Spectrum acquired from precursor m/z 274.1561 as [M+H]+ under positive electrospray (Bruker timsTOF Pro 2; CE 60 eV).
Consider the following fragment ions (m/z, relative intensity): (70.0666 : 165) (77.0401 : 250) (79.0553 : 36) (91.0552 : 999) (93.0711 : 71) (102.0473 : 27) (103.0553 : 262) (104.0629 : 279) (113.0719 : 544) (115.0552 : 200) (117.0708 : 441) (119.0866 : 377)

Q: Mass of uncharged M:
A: 273.1477
Q: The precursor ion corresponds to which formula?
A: C15H20N3O2+
Q: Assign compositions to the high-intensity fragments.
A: 117.0708 C9H9+, 113.0719 C5H9N2O+, 91.0552 C7H7+
Q: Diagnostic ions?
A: 91.0552 = benzyl/tropylium; 77.0401 = phenyl
Q: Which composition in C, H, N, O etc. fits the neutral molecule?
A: C15H19N3O2
Q: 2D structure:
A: Cc1ccccc1C(C)NC(=O)Nc1nc(C)c(C)o1
Q: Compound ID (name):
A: 3-(4,5-dimethyl-1,3-oxazol-2-yl)-1-[1-(2-methylphenyl)ethyl]urea
